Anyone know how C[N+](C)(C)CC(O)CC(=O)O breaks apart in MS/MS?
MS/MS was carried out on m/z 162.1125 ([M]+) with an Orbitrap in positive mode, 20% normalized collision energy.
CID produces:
<masses>162.113 103.039 60.081 102.091 85.028 43.018</masses>
<heights>100 28 26 7 5 2</heights>
<ann>"C7H16NO3+" "C4H7O3+" "C3H10N+" "C5H12NO+" "C4H5O2+" "C2H3O+"</ann>
